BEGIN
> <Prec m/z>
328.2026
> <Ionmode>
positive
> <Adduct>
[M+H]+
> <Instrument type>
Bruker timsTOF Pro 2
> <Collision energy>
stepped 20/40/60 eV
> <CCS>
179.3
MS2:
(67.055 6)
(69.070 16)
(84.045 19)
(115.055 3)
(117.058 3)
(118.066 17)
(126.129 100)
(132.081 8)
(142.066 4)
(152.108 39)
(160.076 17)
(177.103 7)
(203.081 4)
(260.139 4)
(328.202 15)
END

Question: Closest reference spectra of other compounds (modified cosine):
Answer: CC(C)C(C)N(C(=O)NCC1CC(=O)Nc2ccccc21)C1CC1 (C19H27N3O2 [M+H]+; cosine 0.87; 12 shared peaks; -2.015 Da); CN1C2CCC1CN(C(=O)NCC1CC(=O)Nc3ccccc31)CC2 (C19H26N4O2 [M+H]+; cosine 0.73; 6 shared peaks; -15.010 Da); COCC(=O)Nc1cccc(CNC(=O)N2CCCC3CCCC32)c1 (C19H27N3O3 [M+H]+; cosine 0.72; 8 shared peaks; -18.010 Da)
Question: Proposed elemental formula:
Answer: C19H25N3O2
Question: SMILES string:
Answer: O=C1CC(CNC(=O)N(C2CCCC2)C2CC2)c2ccccc2N1
